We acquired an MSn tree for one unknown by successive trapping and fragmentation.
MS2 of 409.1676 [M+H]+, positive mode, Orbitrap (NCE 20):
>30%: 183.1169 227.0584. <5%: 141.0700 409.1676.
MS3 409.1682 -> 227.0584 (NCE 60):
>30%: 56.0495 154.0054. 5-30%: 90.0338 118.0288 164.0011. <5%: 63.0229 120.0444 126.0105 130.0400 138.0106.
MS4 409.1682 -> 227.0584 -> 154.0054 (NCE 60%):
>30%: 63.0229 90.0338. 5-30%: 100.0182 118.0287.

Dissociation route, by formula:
C24H26ClN2O2+ -(C14H14)-> C10H12ClN2O2+ -(C3H7NO)-> C7H5ClNO+
- What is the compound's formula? C24H25ClN2O2
- Which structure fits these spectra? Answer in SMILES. CC(C)(Cc1ccc2ccccc2c1)NCC(O)COc1cccc(Cl)c1C#N
